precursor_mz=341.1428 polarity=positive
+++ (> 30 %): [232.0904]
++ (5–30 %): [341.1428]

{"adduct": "[M+H]+", "neutral_mass": "340.1358", "formula": "C18H20N4OS", "fragments": "232.0904 C12H14N3S+", "rdbe": "11", "name": "3-methyl-4-[(1-{[1,3]thiazolo[4,5-c]pyridin-2-yl}piperidin-4-yl)methoxy]pyridine", "smiles": "Cc1cnccc1OCC1CCN(c2nc3cnccc3s2)CC1", "instrument": "Orbitrap ID-X", "collision_energy": "15% (normalized)"}
